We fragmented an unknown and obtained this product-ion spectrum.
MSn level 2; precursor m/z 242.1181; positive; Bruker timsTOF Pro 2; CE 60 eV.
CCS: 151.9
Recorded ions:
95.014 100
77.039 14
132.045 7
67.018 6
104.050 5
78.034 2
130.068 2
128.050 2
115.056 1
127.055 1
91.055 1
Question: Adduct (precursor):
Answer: [M+H]+
Question: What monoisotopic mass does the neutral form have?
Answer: 241.1103
Question: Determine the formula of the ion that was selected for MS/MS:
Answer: C15H16NO2+
Question: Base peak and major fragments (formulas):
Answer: 132.045 C8H6NO+, 104.050 C7H6N+, 95.014 C5H3O2+, 77.039 C6H5+, 67.018 C4H3O+
Question: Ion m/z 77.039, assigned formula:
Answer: C6H5+
Question: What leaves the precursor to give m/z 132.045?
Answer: C7H10O
Question: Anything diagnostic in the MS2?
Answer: 77.039 = phenyl
Question: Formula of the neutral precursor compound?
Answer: C15H15NO2
Question: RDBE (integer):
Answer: 9
Question: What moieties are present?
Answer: amide; benzene ring; furan
Question: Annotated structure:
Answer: C=CCCc1ccccc1NC(=O)c1ccoc1
